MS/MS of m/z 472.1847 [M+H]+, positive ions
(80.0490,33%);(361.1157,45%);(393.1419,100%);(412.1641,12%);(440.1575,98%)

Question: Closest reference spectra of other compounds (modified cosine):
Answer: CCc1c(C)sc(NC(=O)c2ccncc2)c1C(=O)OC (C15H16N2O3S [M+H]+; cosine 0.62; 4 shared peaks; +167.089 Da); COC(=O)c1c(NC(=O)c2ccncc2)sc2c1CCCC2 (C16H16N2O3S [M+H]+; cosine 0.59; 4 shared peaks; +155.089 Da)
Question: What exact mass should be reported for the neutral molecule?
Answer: 471.1770
Question: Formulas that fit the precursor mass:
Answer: C25H24F3N3O3 (+0.9 ppm), C20H27F6N3OS (-1.0 ppm), C13H28F3N5O10 (-3.0 ppm), C21H33Cl2F2NO4 (+4.1 ppm); 126 CHNOPSFCl formulas within 5 ppm
Question: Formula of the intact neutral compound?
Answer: C25H24F3N3O3
Question: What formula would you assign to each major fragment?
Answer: 440.1575 C24H21F3N3O2+, 412.1641 C23H21F3N3O+, 393.1419 C20H20F3N2O3+, 361.1157 C19H16F3N2O2+, 80.0490 C5H6N+
Question: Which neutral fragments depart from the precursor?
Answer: CH4O (methanol) to 440.1575
Question: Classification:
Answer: Quinolines and derivatives / Phenylquinolines
Question: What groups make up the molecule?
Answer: ester, ketone, methoxy, aniline nitrogen, benzene ring, pyridine, trifluoromethyl
Question: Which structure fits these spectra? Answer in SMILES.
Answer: COC(=O)C1=C(N)N(c2cccc(C(F)(F)F)c2)C2=C(C(=O)CC(C)(C)C2)C1c1cccnc1
Question: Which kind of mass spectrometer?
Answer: Orbitrap ID-X
Question: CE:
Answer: NCE 45
